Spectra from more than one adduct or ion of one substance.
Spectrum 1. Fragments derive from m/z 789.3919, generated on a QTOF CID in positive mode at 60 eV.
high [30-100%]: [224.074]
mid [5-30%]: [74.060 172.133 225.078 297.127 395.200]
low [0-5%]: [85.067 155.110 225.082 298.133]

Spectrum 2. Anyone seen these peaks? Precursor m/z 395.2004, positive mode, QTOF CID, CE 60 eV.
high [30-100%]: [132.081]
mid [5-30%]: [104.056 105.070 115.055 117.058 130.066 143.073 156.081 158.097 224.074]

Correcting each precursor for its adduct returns 394.1923 from 789.3919 as [2M+H]+; 394.1931 from 395.2004 as [M+H]+.
{"formula": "C20H30N2O4S", "fragments": "from the [M+H]+ precursor, 158.097 C11H12N+, 143.073 C10H9N+, 132.081 C9H10N+, 130.066 C9H8N+, 117.058 C8H7N+", "smiles": "CC(NC1CCOC2(CCOCC2)C1)c1cccc(N2CCCS2(=O)=O)c1"}
